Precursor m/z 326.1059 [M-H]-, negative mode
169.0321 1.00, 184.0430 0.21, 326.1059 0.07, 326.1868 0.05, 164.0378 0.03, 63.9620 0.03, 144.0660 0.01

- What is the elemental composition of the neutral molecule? C15H21NO5S
- Note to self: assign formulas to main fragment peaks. 184.0430 C8H10NO2S-, 169.0321 C8H9O2S-, 164.0378 C5H10NO3S-, 63.9620 O2S-
- Sum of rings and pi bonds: 6
- Write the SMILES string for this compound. CCc1ccccc1S(=O)(=O)NC(CC1CCOC1)C(=O)O
- Which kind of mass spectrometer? Orbitrap ID-X
- Energy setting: NCE 30%
